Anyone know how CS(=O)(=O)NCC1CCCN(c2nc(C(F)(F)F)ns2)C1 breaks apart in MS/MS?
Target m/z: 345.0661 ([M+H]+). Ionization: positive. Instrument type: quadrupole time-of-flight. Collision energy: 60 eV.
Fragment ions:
> 30 %: 107.972 161.994 [C4H2F2N3S+] 182.000 [C4H3F3N3S+] 196.015 [C5H5F3N3S+] | 5–30 %: 79.055 [C6H7+] 81.070 [C6H9+] 82.066 [C5H8N+] 134.982 [C3HF2N2S+] 154.989 [C3H2F3N2S+] 168.060 176.010 179.984 [C4HF3N3S+] 208.015 [C6H5F3N3S+] 222.031 [C7H7F3N3S+] 234.031 [C8H7F3N3S+] 236.047 [C8H9F3N3S+]
